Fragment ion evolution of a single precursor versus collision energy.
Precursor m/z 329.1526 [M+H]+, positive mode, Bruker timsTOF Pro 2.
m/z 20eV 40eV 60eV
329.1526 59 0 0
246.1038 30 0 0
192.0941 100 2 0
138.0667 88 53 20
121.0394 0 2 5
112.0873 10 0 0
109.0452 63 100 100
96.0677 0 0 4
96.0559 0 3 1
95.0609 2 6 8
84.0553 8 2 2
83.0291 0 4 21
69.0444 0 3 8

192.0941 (C10H11FN3+) is most intense at low collision energy but is overtaken by 109.0452 (C7H6F+) at high collision energy.
{"formula": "C16H17FN6O", "smiles": "n1(Cc2ccc(F)cc2)nccc1NC(=O)Nc1c(C)n[nH]c1C"}
